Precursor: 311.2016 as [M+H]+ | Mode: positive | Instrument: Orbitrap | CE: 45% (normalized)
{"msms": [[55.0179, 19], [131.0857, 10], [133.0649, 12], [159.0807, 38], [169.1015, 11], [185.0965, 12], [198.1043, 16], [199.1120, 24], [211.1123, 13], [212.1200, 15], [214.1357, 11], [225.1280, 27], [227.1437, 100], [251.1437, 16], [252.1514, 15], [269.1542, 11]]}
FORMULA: C21H26O2
NAME: Altrenogest
SMILES: C=CCC1(O)CCC2C3CCC4=CC(=O)CCC4=C3C=CC21C
